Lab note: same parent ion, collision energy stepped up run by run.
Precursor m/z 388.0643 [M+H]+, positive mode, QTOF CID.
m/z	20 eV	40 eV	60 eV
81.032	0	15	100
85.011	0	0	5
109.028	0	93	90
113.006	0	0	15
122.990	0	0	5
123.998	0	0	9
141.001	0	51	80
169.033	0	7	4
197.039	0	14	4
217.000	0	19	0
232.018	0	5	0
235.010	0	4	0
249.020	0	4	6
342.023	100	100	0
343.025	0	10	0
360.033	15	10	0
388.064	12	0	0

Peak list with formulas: 360.033 C12H14N3O6S2+, 342.023 C12H12N3O5S2+, 217.000 C8H9O3S2+, 141.001 C6H5O2S+, 113.006 C5H5OS+. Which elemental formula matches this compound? C14H17N3O6S2. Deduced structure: CCOC(=O)c1cc(NS(=O)(=O)c2ccc(S(=O)(=O)CC)cc2)[nH]n1.
